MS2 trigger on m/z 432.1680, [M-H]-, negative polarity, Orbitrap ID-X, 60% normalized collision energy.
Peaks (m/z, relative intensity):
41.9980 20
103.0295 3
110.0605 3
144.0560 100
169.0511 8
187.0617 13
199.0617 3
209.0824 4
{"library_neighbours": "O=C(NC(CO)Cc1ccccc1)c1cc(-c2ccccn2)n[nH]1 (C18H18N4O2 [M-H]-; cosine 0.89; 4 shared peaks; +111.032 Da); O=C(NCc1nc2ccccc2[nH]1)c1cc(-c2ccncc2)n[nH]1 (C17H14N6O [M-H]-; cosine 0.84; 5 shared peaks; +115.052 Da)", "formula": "C23H23N5O4", "smiles": "c1(-c2cc(C(=O)N3CCCC(C(=O)NCc4ccc5c(c4)OCO5)C3)[nH]n2)ccncc1", "name": "N-[(2H-1,3-BENZODIOXOL-5-YL)METHYL]-1-[5-(PYRIDIN-4-YL)-1H-PYRAZOLE-3-CARBONYL]PIPERIDINE-3-CARBOXAMIDE"}
